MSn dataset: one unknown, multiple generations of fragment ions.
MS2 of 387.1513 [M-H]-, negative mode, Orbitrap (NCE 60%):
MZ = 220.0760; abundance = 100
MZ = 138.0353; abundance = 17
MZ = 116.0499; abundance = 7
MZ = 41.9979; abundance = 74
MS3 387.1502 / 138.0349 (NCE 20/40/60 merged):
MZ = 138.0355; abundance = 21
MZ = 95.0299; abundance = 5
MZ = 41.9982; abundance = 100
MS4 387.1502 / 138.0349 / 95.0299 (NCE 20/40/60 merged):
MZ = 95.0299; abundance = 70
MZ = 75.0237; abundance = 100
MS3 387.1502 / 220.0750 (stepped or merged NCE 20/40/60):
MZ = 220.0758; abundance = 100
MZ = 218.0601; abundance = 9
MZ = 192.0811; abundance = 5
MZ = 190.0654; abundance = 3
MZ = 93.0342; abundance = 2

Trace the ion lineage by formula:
C24H20FN2O2-, minus C14H16FNO2 gives C10H4N-
C24H20FN2O2-, minus C9H10FNO gives C15H10NO-
{"formula": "C24H21FN2O2", "smiles": "COc1ccc(C(CNC(=O)c2ccc(F)cc2)c2c[nH]c3ccccc23)cc1"}
